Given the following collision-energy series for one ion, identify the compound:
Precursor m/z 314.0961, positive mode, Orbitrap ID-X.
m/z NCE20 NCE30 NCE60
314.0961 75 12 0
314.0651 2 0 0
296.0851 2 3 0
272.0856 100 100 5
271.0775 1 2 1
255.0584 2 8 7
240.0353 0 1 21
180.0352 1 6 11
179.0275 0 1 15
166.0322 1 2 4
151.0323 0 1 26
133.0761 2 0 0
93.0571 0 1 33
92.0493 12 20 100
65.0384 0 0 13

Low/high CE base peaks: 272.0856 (C14H14N3OS+) / 92.0493 (C6H6N+).
- Which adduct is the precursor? [M+H]+
- Identify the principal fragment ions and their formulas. 272.0856 C14H14N3OS+; 240.0353 C13H8N2OS+; 180.0352 C8H8N2OS+; 179.0275 C8H7N2OS+; 151.0323 C7H7N2S+; 93.0571 C6H7N+; 92.0493 C6H6N+
- Which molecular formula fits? C16H15N3O2S
- Deduced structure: COc1cccc2sc(N(Cc3cccnc3)C(C)=O)nc12
